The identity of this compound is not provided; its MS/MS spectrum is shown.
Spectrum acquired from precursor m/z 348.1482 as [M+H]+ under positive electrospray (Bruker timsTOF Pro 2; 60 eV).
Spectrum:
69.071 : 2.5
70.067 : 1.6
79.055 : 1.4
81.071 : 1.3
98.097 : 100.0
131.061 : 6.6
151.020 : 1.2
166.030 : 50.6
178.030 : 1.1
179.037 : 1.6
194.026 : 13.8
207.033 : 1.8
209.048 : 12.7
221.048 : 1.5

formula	C18H22ClN3O2
smiles	COc1ccc2ncc(Cl)c(NCC3CCN(C(C)=O)CC3)c2c1
